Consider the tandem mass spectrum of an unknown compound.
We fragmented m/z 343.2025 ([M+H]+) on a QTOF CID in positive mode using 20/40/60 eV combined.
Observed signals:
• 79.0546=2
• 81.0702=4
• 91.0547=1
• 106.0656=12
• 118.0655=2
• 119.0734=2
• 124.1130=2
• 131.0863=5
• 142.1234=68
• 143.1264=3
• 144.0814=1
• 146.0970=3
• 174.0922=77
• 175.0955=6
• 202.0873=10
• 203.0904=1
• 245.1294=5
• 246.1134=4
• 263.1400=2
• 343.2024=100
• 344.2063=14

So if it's [M+H]+, the molecule itself is 343.2025 - 1.0073 = 342.1952 Da.
For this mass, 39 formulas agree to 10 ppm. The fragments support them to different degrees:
C13H26N8OS +0.6 ppm, 85%
C20H26N2O3 +2.6 ppm, 89%
C10H24F2N8O3 +3.7 ppm, 80%
C14H27N6O2P +5.6 ppm, 82%
C13H23FN8O2 +7.1 ppm, 82%
Most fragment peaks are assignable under C20H26N2O3, so it is kept (+2.6 ppm, RDBE 9).
MS2 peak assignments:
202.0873 C12H12NO2+, loss of C8H15NO
174.0922 C11H12NO+, loss of C9H15NO2
142.1234 C8H16NO+, loss of C12H11NO2
131.0863 C10H11+, loss of C10H16N2O3
106.0656 C7H8N+, loss of C13H19NO3
Fragment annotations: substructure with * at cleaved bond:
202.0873 *C(=O)Cc1ccc(N2CCCC2=O)cc1
174.0922 *Cc1ccc(N2CCCC2=O)cc1
142.1234 *N1CCOC2CCCCC21
Compound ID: 1-{4-[2-(octahydro-2H-1,4-benzoxazin-4-yl)-2-oxoethyl]phenyl}pyrrolidin-2-one; molecular formula C20H26N2O3; SMILES O=C(Cc1ccc(N2CCCC2=O)cc1)N1CCOC2CCCCC21
